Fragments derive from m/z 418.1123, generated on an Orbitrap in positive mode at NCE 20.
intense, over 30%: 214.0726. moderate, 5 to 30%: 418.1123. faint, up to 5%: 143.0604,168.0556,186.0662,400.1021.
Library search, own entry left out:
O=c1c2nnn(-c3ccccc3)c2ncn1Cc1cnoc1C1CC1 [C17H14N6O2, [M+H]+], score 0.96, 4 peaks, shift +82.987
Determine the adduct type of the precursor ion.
[M+H]+
Q: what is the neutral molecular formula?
C19H14F3N5O3
Annotated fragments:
400.1021 C19H13F3N5O2+, 214.0726 C10H8N5O+
Can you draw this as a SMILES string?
O=c1c2nnn(-c3ccccc3)c2ncn1CC(O)c1ccc(OC(F)(F)F)cc1
